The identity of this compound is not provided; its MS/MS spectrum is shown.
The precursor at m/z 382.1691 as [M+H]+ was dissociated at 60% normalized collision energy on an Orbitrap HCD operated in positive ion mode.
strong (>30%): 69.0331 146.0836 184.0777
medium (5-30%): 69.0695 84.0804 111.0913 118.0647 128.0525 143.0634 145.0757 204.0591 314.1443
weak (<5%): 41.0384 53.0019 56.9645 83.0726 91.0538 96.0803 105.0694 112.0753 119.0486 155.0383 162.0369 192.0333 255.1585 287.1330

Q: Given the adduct [M+H]+, what is the neutral mass? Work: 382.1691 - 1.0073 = 381.1618 Da.
Note: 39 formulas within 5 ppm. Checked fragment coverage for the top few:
C20H23N5OS -1.3 ppm, 99%
C17H24FN5O2S -4.3 ppm, 99%
C13H28N5O4PS +4.9 ppm, 86%
Rather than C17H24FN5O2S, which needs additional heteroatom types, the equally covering C20H23N5OS is selected (-1.3 ppm, RDBE 12).
Main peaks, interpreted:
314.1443 C16H20N5S+, loss of C4H4O
91.0538 C7H7+, loss of C13H17N5OS
84.0804 C5H10N+, loss of C15H14N4OS; tetrahydropyridinium (piperidine type)
69.0695 C5H9+, loss of C15H15N5OS
69.0331 C4H5O+, loss of C16H19N5S
41.0384 C3H5+, loss of C17H19N5OS
The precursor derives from N-[6-(4-METHYLPHENYL)-2-(PIPERIDIN-1-YL)IMIDAZO[2,1-B][1,3,4]THIADIAZOL-5-YL]CYCLOPROPANECARBOXAMIDE (C20H23N5OS), SMILES Cc1ccc(-c2nc3sc(N4CCCCC4)nn3c2NC(=O)C2CC2)cc1.
